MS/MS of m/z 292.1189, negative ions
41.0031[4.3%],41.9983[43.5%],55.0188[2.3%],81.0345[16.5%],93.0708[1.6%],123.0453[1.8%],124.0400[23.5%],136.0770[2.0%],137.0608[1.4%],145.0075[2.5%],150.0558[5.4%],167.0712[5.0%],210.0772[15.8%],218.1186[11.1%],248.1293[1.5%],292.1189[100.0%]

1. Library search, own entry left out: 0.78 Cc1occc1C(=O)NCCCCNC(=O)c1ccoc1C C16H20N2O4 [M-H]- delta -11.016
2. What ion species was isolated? [M-H]-
3. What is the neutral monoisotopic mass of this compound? 293.1263
4. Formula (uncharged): C15H19NO5
5. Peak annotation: 218.1186 C13H16NO2-, 210.0772 C10H12NO4-, 124.0400 C6H6NO2-, 81.0345 C5H5O-, 41.9983 CNO-
6. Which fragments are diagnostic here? 41.9983 = cyanate
7. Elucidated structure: Cc1coc(C(=O)NC2CCOC3(C2)CC(C(=O)O)C3)c1
8. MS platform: Orbitrap ID-X, MSn scans merged into one pseudo-MS2
9. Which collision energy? NCE 20/30/40/60 merged
